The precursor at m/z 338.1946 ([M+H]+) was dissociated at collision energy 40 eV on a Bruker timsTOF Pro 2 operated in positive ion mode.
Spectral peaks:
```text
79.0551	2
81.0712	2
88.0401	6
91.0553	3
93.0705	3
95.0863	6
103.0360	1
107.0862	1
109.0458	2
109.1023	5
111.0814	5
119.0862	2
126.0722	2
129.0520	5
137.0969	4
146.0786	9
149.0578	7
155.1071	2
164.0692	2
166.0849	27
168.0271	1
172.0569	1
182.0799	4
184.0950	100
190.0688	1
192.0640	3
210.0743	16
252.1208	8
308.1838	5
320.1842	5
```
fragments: 210.0743 C8H11F3NO2+, 184.0950 C7H13F3NO+, 166.0849 C7H11F3N+
formula: C16H26F3NO3
rdbe: 3
smiles: O=C(CCCC1CCOCC1)N1CCCC(O)(C(F)(F)F)CC1
